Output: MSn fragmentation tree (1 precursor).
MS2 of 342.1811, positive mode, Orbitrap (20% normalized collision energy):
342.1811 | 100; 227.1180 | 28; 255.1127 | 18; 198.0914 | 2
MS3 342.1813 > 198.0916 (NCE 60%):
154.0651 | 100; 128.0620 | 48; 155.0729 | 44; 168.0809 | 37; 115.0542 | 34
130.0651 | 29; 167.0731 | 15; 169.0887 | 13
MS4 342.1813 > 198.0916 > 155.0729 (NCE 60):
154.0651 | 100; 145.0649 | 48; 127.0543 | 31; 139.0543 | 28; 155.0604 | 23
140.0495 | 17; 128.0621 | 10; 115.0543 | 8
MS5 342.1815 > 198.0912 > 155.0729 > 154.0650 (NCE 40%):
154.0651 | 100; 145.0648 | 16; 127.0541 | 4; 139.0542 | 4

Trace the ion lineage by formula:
C19H24N3O3+ -(C6H12N2O2)-> C13H12NO+ -(C2H3O)-> C11H9N+ -(H)-> C11H8N+
Adduct	[M+H]+
Formula	C19H23N3O3
Smiles	CCc1nc2ccccc2c(C(=O)NCC(=O)N2CCOCC2)c1C
